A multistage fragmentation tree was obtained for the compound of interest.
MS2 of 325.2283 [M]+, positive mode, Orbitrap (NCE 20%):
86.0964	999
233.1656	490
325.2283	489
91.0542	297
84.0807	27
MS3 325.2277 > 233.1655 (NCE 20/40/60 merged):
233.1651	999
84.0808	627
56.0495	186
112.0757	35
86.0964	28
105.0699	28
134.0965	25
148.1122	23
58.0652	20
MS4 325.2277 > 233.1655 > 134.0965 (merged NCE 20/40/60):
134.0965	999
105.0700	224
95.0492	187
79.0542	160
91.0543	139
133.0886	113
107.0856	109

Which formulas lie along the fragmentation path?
C21H29N2O+ -(C7H8)-> C14H21N2O+ -(C5H9NO)-> C9H12N+
{"formula": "C21H29N2O+", "name": "Denatonium", "smiles": "CC[N+](CC)(CC(=O)Nc1c(C)cccc1C)Cc1ccccc1"}
